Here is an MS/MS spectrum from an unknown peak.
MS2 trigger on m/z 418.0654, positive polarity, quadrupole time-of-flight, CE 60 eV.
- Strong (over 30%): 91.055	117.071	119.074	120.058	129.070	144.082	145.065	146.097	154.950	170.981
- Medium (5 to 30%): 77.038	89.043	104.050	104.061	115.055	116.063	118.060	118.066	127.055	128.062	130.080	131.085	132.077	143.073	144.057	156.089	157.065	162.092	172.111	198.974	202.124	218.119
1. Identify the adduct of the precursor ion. [M+H]+
2. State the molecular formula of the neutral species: C20H20BrNO4
3. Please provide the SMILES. CC(Oc1ccc(Br)cc1)C(=O)N1CC(C(=O)O)C(c2ccccc2)C1
